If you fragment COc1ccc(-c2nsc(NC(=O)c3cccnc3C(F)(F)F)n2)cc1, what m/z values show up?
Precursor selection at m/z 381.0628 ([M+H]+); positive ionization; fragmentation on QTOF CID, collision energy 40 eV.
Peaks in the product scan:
Intense (over 30%): 146.0220, 174.0168
Moderate (5 to 30%): 133.0530, 182.0292, 207.9982, 228.0039, 248.0101, 341.0510, 361.0559, 381.0633
Faint (up to 5%): 166.0329, 209.0382
Ion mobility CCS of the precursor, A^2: 182.0
